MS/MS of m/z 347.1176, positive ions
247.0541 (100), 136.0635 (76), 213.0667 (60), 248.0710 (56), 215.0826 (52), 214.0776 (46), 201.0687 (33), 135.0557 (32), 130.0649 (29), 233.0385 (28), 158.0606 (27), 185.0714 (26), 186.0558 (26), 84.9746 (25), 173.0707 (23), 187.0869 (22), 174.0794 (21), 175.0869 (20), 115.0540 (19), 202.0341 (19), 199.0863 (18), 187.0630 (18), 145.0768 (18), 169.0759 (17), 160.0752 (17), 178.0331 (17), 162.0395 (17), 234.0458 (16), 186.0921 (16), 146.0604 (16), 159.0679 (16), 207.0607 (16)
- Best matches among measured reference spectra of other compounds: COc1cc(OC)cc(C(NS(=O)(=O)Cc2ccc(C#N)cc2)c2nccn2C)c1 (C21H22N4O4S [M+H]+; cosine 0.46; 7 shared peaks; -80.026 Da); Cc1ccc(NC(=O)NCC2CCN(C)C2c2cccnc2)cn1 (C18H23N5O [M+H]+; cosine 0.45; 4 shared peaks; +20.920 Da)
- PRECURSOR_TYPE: [M+H]+
- Which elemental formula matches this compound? C16H18N4O3S
- Fragment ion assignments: 247.0541 C12H11N2O2S+; 233.0385 C11H9N2O2S+; 215.0826 C12H11N2O2+; 213.0667 C12H9N2O2+; 158.0606 C10H8NO+; 136.0635 C7H8N2O+; 135.0557 C7H7N2O+; 130.0649 C9H8N+
- Any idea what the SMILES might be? CCc1nnsc1C(=O)Nc1ccc(N2CCCC2=O)c(OC)c1
- Identified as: 4-ethyl-N-[3-methoxy-4-(2-oxopyrrolidin-1-yl)phenyl]-1,2,3-thiadiazole-5-carboxamide
- Which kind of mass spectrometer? Bruker timsTOF Pro 2
- Energy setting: 60 eV
- CCS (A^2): 189.4
